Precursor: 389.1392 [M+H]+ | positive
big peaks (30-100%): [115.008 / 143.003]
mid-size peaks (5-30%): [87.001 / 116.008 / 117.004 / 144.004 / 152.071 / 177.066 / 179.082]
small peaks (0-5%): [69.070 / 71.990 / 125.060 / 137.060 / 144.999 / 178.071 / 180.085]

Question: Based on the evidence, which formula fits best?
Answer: C17H20N6O3S
Question: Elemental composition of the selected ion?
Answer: C17H21N6O3S+
Question: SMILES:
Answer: COc1ccc(-c2noc(CSc3nnnn3C3CCCC3)n2)cc1OC
Question: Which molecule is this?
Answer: 1-cyclopentyl-5-({[3-(3,4-dimethoxyphenyl)-1,2,4-oxadiazol-5-yl]methyl}sulfanyl)-1H-1,2,3,4-tetrazole
Question: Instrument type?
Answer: Bruker timsTOF Pro 2
Question: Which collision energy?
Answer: 40 eV
Question: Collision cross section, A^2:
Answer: 196.5
